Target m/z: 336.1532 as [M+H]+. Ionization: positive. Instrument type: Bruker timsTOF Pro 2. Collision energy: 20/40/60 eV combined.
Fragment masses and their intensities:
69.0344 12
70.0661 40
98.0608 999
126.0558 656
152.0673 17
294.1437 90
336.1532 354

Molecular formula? C14H20F3N3O3. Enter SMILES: C1C(NC(C)=O)CCC(C(F)(F)F)N1C(=O)CN1CCCC1=O.
